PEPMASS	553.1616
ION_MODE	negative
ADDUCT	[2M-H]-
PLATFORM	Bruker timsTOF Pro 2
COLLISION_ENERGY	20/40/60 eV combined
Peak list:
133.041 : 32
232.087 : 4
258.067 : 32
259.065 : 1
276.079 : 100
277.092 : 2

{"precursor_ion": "C32H21N6O4-", "formula": "C16H11N3O2", "rdbe": "13", "smiles": "N#Cc1ccc(O)c(NC(=O)c2cccc3cc[nH]c23)c1"}
